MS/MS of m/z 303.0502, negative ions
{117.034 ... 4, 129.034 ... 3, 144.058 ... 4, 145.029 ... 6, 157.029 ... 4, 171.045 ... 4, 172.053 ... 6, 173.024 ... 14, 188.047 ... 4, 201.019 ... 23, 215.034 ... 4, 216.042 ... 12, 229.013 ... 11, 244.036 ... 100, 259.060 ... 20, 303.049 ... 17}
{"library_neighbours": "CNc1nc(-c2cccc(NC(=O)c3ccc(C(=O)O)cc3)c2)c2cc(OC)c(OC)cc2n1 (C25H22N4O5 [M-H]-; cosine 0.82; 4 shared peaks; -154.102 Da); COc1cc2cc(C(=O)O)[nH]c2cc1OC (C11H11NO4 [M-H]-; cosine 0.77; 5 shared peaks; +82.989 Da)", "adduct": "[M-H]-", "neutral_mass": "304.0583", "formula": "C15H12O7", "fragments": "259.060 C14H11O5-, 244.036 C13H8O5-, 201.019 C11H5O4-", "smiles": "COc1cc2oc3c(c(=O)c2c(C(=O)O)c1O)COC(C)=C3", "name": "8-hydroxy-7-methoxy-3-methyl-10-oxo-1H-pyrano[4,3-b]chromene-9-carboxylic acid", "instrument": "Orbitrap ID-X, MSn scans merged into one pseudo-MS2", "collision_energy": "merged NCE 20/30/40/60"}
